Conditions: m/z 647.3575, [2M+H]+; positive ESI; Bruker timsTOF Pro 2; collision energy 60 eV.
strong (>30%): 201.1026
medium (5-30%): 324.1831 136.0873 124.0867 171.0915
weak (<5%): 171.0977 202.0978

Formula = C18H21N5O
Precursor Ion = C36H43N10O2+
Smiles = Cn1c(CN2CCOC(c3cccc(C#N)c3)C2)nnc1C1CC1
